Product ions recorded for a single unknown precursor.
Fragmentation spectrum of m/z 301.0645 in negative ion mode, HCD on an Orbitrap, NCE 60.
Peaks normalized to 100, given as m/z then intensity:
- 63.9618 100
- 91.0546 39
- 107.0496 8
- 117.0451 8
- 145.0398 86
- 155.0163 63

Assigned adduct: [M-H]-. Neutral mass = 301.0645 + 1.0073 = 302.0718 Da.
Candidates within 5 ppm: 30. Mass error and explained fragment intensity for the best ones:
C11H18F3O2PS +0.2 ppm, 69%
C9H15N6O2PS +1.0 ppm, 100%
C15H14N2O3S -2.4 ppm, 100%
C8H11FN8O2S +2.7 ppm, 100%
C7H16ClFN6O2S -3.4 ppm, 97%
Result: C15H14N2O3S (-2.4 ppm, RDBE 10). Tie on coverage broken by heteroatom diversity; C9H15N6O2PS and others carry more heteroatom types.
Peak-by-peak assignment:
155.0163 C7H7O2S-, loss of C8H6N2O
145.0398 C8H5N2O-, loss of C7H8O2S
117.0451 C7H5N2-, loss of C8H8O3S
91.0546 C7H7-, loss of C8H6N2O3S
63.9618 O2S-, loss of C15H13N2O
Fragment-to-structure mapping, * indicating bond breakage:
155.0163 *S(=O)(=O)c1ccc(C)cc1
145.0398 *N1C(=O)CNc2ccccc21
91.0546 *c1ccc(C)cc1
The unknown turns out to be 1-[(4-methylphenyl)sulfonyl]-3,4-dihydro-2(1H)-quinoxalinone; its formula is C15H14N2O3S and its SMILES is Cc1ccc(S(=O)(=O)N2C(=O)CNc3ccccc32)cc1.
